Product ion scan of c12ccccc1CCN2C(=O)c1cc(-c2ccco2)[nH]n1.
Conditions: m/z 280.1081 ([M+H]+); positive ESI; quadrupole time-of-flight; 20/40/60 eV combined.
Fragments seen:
(77.038 11) <C6H5+> | (78.034 5) | (105.034 12) | (105.045 3) <C6H5N2+> | (106.029 17) | (118.065 2) <C8H8N+> | (120.081 6) <C8H10N+> | (133.040 4) <C7H5N2O+> | (161.035 100) <C8H5N2O2+> | (280.108 19) <C16H14N3O2+>
Ion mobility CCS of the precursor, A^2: 161.6
